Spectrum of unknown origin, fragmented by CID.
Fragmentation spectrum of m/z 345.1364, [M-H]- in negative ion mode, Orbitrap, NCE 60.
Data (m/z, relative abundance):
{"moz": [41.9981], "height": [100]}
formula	C17H19FN4O3
smiles	CC1CN(c2cccc(F)c2)CCN1C(=O)c1cn(C)c(=O)[nH]c1=O
